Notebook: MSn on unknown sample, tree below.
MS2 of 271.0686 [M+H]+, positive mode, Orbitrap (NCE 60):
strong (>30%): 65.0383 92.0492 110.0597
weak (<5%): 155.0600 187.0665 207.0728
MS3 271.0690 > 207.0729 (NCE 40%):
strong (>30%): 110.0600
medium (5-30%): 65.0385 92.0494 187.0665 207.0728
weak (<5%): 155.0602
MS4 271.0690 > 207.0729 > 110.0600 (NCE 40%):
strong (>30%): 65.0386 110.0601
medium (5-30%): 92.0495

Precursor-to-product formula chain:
C12H10F3N2O2+ -(CHFO2)-> C11H9F2N2+
What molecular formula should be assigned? C12H9F3N2O2. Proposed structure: c1(C(F)(F)F)cn(Cc2ccccn2)cc1C(=O)O.
